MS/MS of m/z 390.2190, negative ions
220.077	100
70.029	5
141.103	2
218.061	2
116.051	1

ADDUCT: [M-H]-
CANDIDATE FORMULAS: C24H29N3O2 (+0.8 ppm), C11H28F3N9O3 (-1.1 ppm), C18H35Cl2N5 (-1.7 ppm), C15H32F3N3O5 (-8.0 ppm), C16H30FN5O5 (+8.1 ppm); 45 CHNOPSFCl formulas within 10 ppm
FORMULA: C24H29N3O2
SMILES: c1(OC)ccc(C(CNC(=O)C2CCNC2CC)c2c[nH]c3ccccc23)cc1
INSTRUMENT: Bruker timsTOF Pro 2
COLLISION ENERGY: 60 eV
CCS: 201.4
